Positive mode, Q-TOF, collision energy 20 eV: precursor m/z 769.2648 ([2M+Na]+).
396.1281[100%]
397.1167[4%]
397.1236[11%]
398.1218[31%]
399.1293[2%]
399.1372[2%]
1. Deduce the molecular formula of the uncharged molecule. C17H22ClF2N3O2
